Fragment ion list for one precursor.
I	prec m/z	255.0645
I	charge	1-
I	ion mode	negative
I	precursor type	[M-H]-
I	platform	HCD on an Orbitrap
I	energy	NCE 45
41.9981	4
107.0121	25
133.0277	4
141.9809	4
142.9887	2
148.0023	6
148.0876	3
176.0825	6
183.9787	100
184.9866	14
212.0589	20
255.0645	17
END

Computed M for [M-H]-: 255.0645 + 1.0073 = 256.0718
Formula: C10H13ClN4O2, -3.6 ppm, RDBE 6 (one of 16 candidates at 5 ppm).
Top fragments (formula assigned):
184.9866 C5H2ClN4O2-, loss of C5H10
183.9787 C5HClN4O2-, loss of C5H11
148.0023 C5N4O2-, loss of C5H12Cl
41.9981 CNO-, loss of C9H12ClN3O; cyanate
Compound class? Organoheterocyclic compounds > Imidazopyrimidines > Purines and purine derivatives
It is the C10H13ClN4O2 compound drawn as CCCCCn1c(=O)[nH]c(=O)c2[nH]c(Cl)nc21.
